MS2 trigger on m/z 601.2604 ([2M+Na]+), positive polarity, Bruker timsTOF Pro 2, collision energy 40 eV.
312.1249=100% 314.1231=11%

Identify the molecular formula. C13H23NO4S. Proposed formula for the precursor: C26H46N2NaO8S2+. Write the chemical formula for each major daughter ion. 312.1249 C13H23NNaO4S+.
